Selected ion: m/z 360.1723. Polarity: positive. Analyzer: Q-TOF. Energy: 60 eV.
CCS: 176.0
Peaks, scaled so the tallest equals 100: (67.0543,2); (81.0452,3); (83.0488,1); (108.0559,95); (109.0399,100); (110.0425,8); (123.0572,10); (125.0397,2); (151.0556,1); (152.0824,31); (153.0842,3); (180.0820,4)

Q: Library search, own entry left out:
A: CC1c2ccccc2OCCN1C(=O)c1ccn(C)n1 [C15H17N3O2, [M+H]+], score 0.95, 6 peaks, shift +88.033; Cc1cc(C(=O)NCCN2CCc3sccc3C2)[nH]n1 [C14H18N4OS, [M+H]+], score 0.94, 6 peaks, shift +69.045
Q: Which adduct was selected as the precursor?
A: [M+H]+
Q: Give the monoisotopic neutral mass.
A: 359.1645
Q: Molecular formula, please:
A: C19H22FN3O3
Q: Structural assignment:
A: c1(C(=O)N2CCOc3ccc(F)cc3C2)nn(C2CCOCC2)cc1C
Q: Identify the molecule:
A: 7-fluoro-4-[4-methyl-1-(oxan-4-yl)-1H-pyrazole-3-carbonyl]-2,3,4,5-tetrahydro-1,4-benzoxazepine
